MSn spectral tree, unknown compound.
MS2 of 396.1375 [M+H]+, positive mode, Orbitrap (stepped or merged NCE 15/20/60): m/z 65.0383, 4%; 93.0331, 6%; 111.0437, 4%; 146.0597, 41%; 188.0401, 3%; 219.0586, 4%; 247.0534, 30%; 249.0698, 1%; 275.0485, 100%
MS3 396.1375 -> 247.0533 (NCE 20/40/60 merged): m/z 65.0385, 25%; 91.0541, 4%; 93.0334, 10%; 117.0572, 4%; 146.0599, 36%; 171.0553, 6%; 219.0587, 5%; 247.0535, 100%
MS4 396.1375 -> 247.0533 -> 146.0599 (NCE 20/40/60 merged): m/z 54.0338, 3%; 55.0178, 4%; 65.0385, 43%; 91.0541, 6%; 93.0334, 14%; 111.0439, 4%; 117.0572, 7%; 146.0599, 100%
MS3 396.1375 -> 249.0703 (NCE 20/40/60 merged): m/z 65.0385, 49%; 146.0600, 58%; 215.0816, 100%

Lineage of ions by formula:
C21H22N3O3S+ -(C9H11NO)-> C12H11N2O2S+ -(C3H3NOS)-> C9H8NO+
FORMULA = C21H21N3O3S
SMILES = COc1ccccc1-n1ccnc(SCC(=O)Nc2cc(C)ccc2C)c1=O
